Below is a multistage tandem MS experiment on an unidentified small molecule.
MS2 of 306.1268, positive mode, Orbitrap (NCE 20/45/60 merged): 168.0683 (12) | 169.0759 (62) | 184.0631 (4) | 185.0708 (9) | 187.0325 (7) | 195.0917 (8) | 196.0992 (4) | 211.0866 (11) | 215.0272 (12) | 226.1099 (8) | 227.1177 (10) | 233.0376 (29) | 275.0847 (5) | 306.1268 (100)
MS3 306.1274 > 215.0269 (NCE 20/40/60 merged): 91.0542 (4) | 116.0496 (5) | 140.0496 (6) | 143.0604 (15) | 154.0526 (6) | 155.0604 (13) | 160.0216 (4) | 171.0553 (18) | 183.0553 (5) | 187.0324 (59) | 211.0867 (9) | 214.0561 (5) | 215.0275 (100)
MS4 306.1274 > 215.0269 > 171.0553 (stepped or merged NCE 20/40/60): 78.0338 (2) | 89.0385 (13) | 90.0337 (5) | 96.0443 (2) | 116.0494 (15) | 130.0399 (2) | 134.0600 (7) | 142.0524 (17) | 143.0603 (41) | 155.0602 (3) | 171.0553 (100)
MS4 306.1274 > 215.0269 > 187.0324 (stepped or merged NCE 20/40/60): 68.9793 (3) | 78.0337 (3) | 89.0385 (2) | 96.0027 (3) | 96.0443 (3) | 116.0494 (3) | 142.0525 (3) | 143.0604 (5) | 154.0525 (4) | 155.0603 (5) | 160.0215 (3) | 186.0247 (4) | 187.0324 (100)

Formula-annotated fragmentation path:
C15H20N3O2S+ -(C4H13NO)-> C11H7N2OS+ -(CS)-> C10H7N2O+
C15H20N3O2S+ -(C4H13NO)-> C11H7N2OS+ -(CO)-> C10H7N2S+
{"adduct": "[M+H]+", "formula": "C15H19N3O2S", "smiles": "CNS(=O)(=O)c1cccnc1Nc1cccc(C(C)C)c1"}
